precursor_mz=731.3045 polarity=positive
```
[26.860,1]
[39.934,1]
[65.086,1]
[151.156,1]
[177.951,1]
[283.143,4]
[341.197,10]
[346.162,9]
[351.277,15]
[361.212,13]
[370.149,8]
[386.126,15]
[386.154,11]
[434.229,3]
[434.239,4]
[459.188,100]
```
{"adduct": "[2M+H]+", "formula": "C19H19N5O3", "smiles": "C=CCOc1ccccc1CNC(=O)c1cnn(-c2ccc(=O)[nH]n2)c1C", "instrument": "Bruker timsTOF Pro 2", "collision_energy": "20/40/60 eV combined", "ccs": "274.8"}
